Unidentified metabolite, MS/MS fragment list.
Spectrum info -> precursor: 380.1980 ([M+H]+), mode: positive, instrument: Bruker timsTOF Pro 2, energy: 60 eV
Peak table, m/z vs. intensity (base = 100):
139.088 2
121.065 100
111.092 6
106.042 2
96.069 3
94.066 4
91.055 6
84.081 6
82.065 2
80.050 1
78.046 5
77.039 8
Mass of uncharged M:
379.1896
Deduce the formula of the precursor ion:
C22H26N3O3+
Annotate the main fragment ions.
121.065 C8H9O+, 111.092 C6H11N2+, 91.055 C7H7+, 78.046 C6H6+, 77.039 C6H5+
Give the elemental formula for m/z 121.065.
C8H9O+
Identify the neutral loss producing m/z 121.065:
C14H17N3O2
What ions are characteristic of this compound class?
121.065 = methoxybenzyl; 91.055 = benzyl/tropylium; 77.039 = phenyl
Write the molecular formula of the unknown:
C22H25N3O3
What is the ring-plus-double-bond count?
12
Annotated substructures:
amide, methoxy, benzene ring, pyrazole
Tentative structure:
COc1ccc(CC(=O)Nc2c(C(C)C)n(C)n(-c3ccccc3)c2=O)cc1
